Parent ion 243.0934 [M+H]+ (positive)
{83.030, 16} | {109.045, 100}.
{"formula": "C14H11FN2O", "fragments": "109.045 C7H6F+", "diagnostic_ions": "109.045 = fluorobenzyl", "groups": "nitrile; benzene ring; pyridine; aryl fluoride", "smiles": "Cc1ccn(Cc2cccc(F)c2)c(=O)c1C#N", "name": "1-[(3-fluorophenyl)methyl]-4-methyl-2-oxo-1,2-dihydropyridine-3-carbonitrile", "instrument": "Bruker timsTOF Pro 2", "collision_energy": "40 eV", "ccs": "153.9"}
